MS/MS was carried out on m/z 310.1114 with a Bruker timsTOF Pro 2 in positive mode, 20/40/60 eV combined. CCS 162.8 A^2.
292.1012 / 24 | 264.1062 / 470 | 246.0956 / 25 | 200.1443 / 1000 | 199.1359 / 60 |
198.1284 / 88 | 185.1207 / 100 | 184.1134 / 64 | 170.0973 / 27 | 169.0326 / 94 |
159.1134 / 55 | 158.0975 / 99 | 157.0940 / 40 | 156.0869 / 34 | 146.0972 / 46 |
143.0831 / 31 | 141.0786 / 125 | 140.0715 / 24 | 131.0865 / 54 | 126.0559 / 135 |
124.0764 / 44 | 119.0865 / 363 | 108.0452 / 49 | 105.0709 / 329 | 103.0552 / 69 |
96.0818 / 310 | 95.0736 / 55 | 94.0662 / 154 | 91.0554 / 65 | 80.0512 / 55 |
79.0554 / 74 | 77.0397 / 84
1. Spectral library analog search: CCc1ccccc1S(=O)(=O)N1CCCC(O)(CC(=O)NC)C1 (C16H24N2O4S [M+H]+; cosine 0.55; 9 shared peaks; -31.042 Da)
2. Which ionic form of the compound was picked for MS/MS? [M+H]+
3. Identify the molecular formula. C15H19NO4S
4. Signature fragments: 77.0397 = phenyl
5. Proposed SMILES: Cc1ccc(S(=O)(=O)N2CCCC3CC32C(=O)O)c(C)c1
